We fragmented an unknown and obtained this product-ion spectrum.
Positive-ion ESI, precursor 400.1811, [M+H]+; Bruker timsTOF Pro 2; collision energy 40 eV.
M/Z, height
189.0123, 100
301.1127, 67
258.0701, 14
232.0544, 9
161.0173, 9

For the [M+H]+ case the neutral comes to 400.1811 - 1.0073 = 399.1738 Da.
Note: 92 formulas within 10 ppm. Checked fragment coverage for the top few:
C14H24F3N5O5 +2.2 ppm, 100%
C20H25N5O2S +2.3 ppm, 100%
C16H25N5O7 -3.9 ppm, 100%
C15H26ClN9S +4.5 ppm, 100%
Peak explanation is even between C20H25N5O2S and C16H25N5O7. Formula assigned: C20H25N5O2S (+2.3 ppm, RDBE 11).
Interpreting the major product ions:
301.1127 C15H17N4OS+, loss of C5H9NO
258.0701 C13H12N3OS+, loss of C7H14N2O
232.0544 C11H10N3OS+, loss of C9H16N2O
189.0123 C9H5N2OS+, loss of C11H21N3O
161.0173 C8H5N2S+, loss of C12H21N3O2
Annotated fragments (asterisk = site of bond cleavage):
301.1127 *C(C)N1CCN(C(=O)c2cnc(-c3ccccn3)s2)CC1
258.0701 *CCN(CC*)C(=O)c1cnc(-c2ccccn2)s1
189.0123 *C(=O)c1cnc(-c2ccccn2)s1
161.0173 *c1cnc(-c2ccccn2)s1
Structure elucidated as CC(C(=O)N1CCCC1)N1CCN(C(=O)c2cnc(-c3ccccn3)s2)CC1; its formula is C20H25N5O2S.
